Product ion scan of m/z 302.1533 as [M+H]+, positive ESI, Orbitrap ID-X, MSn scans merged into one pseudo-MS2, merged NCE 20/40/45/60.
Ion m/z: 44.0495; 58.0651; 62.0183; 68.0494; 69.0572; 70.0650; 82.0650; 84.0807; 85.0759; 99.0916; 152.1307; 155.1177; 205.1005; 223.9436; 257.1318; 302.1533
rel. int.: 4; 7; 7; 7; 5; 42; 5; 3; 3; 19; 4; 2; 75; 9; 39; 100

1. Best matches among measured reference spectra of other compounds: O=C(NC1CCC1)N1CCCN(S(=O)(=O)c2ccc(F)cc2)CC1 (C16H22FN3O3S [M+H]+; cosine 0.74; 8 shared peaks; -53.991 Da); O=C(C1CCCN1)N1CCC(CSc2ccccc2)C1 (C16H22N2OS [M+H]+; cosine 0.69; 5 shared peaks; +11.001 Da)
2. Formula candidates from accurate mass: C13H23N3O3S (0.0 ppm), C16H19F4N (+2.2 ppm), C13H21ClFN5 (-3.1 ppm); 14 CHNOPSFCl formulas within 5 ppm
3. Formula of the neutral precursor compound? C13H23N3O3S
4. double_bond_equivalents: 4
5. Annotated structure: O=C1NCCCC1N1CCCN(S(=O)(=O)C2CC2)CC1
6. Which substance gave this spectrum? 3-[4-(cyclopropanesulfonyl)-1,4-diazepan-1-yl]piperidin-2-one
